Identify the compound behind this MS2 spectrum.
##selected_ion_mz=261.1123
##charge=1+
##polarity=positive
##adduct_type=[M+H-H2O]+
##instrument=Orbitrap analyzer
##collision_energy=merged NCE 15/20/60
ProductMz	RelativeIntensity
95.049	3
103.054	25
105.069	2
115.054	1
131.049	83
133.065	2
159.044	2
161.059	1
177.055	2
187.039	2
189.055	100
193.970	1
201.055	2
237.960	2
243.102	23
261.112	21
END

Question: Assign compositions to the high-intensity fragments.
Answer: 189.055 C11H9O3+, 131.049 C9H7O+, 103.054 C8H7+
Question: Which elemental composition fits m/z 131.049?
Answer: C9H7O+
Question: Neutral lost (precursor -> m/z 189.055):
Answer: C4H8O
Question: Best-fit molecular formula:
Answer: C15H18O5
Question: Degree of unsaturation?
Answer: 7
Question: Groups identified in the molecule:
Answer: alcohol; methoxy; benzene ring
Question: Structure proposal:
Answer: COc1ccc2ccc(=O)oc2c1CC(O)C(C)(C)O
Question: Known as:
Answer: Meranzin
Question: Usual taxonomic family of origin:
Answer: Rutaceae
